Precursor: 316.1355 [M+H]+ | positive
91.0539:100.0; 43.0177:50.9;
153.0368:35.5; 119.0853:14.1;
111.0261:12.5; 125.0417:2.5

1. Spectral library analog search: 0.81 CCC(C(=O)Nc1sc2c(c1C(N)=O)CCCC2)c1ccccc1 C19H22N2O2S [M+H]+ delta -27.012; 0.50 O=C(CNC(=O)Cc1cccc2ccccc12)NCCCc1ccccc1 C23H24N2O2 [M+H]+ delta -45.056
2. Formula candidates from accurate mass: C11H18FN7OS (+1.5 ppm), C18H21NO2S (-3.4 ppm), C10H23ClFN5OS (-4.3 ppm), C16H20F3NS (+4.3 ppm); 23 CHNOPSFCl formulas within 5 ppm
3. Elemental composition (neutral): C18H21NO2S
4. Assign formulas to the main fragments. 153.0368 C8H9OS+; 119.0853 C9H11+; 111.0261 C6H7S+; 91.0539 C7H7+; 43.0177 C2H3O+
5. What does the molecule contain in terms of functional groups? amide, ketone, benzene ring, thiophene
6. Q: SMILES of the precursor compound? CCC(C(=O)NCCc1ccc(C(C)=O)s1)c1ccccc1
7. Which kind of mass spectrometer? Orbitrap ID-X
8. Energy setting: NCE 60
